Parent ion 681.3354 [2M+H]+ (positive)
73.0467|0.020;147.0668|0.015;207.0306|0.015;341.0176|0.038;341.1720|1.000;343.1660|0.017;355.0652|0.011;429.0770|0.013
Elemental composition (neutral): C17H20N6O2
Annotate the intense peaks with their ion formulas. 341.1720 C17H21N6O2+
Annotated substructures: benzene ring, pyrrolidine, imidazole, pyrimidine
Proposed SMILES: Cn1c(N2CCC(Nc3nc4ccccc4[nH]3)C2)cc(=O)n(C)c1=O
Instrument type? Bruker timsTOF Pro 2
Energy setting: 40 eV
Collision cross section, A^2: 239.5
